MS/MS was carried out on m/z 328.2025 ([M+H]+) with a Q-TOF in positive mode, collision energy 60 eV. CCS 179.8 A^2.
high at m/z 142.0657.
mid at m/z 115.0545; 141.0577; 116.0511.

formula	C19H25N3O2
groups	amide, secondary amine, benzene ring, pyridine, morpholine
smiles	CC(C)C(NCc1cccc2cccnc12)C(=O)N1CCOCC1
